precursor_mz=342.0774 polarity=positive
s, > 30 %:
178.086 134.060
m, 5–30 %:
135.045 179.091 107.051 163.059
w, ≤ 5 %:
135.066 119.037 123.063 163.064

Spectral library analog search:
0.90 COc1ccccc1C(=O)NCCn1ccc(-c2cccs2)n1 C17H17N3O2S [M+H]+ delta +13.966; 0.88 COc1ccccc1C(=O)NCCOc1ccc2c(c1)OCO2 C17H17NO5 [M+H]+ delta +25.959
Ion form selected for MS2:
[M+Na]+
Neutral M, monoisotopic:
319.0878
Best-fit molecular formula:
C16H17NO4S
Determine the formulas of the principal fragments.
178.086 C10H12NO2+, 135.045 C8H7O2+, 134.060 C8H8NO+, 107.051 C7H7O+
2D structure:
COc1ccccc1C(=O)NCCS(=O)(=O)c1ccccc1
Any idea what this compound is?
N-[2-(benzenesulfonyl)ethyl]-2-methoxybenzamide
Instrument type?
Bruker timsTOF Pro 2
Which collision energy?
40 eV
CCS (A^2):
179.1
